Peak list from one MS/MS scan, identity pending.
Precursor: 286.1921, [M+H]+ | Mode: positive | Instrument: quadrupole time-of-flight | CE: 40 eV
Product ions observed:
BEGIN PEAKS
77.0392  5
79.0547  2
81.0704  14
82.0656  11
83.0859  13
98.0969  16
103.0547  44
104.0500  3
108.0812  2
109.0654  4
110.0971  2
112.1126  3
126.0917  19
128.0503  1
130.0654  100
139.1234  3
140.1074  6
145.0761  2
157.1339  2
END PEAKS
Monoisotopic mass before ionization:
285.1841
Identify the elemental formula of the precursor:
C17H24N3O+
Annotate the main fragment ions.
140.1074 C8H14NO+, 130.0654 C9H8N+, 126.0917 C7H12NO+, 103.0547 C8H7+, 98.0969 C6H12N+, 83.0859 C6H11+, 82.0656 C5H8N+, 81.0704 C6H9+
The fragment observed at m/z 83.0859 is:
C6H11+
What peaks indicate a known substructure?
77.0392 = phenyl
Provide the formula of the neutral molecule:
C17H23N3O
Structure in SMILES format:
CNC(=O)C1CCCCC1NC(C)c1cccc(C#N)c1
